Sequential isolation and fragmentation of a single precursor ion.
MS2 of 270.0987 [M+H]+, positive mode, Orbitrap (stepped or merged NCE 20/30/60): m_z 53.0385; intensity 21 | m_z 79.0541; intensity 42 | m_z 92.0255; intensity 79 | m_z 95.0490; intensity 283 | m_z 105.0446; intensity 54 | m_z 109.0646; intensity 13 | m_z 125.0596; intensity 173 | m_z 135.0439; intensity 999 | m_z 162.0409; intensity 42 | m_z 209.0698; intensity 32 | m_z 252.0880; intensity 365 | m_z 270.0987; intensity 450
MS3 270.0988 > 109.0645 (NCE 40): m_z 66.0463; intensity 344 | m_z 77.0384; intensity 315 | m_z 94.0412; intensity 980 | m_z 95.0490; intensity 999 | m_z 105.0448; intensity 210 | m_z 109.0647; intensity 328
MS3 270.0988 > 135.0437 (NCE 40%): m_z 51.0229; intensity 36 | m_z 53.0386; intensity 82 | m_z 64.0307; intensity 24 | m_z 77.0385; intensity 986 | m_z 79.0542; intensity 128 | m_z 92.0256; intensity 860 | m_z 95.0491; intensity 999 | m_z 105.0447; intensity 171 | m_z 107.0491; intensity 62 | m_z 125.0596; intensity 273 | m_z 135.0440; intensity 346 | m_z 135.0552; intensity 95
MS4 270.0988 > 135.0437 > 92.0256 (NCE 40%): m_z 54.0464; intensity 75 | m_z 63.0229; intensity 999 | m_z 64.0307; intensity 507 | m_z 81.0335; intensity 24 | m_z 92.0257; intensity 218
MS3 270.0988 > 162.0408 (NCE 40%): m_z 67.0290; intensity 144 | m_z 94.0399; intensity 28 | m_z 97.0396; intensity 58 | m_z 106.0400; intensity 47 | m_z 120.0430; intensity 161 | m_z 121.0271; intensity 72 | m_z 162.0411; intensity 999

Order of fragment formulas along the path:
C13H12N5O2+ -(C6H3N5O)-> C7H9O+
C13H12N5O2+ -(C5H5N5)-> C8H7O2+ -(C2H3O)-> C6H4O+
C13H12N5O2+ -(C7H8O)-> C6H4N5O+
Neutral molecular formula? C13H11N5O2
Library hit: 4-methoxy-N-{[1,2,4]triazolo[1,5-a]pyrimidin-2-yl}benzamide
Predicted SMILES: COc1ccc(C(=O)Nc2nc3ncccn3n2)cc1
